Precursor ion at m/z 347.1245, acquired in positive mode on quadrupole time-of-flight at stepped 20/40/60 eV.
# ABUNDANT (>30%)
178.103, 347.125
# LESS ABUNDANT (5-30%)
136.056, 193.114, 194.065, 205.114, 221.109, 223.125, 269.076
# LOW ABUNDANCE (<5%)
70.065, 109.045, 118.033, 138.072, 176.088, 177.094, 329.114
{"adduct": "[M+H]+", "formula": "C15H20F2N2O3S", "smiles": "Cc1ccc(F)c(N2CCCC(NS(=O)(=O)CCCF)C2=O)c1"}
